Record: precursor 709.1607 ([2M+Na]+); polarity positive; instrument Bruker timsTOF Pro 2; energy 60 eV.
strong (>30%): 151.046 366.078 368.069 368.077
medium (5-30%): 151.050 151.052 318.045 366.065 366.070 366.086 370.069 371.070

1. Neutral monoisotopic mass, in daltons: 343.0854
2. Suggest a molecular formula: C15H19Cl2N3O2
3. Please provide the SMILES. CN(C)C(=O)CNC(=O)N1CCCC1c1ccc(Cl)c(Cl)c1
